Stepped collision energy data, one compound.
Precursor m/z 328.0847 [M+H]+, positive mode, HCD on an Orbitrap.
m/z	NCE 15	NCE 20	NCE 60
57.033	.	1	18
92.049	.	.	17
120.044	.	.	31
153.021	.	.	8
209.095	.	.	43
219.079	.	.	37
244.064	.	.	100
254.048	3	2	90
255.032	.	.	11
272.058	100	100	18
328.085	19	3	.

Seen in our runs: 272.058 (C14H11ClN3O+) tops the low-energy scan, 244.064 (C13H11ClN3+) tops the high-energy scan.
1. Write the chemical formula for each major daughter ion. 272.058 C14H11ClN3O+, 255.032 C14H8ClN2O+, 254.048 C14H9ClN3+, 244.064 C13H11ClN3+, 120.044 C7H6NO+, 92.049 C6H6N+, 57.033 C3H5O+
2. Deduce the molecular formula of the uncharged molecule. C17H14ClN3O2
3. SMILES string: CCC(=O)Nc1ccccc1-c1nc2cc(Cl)ccc2[nH]c1=O
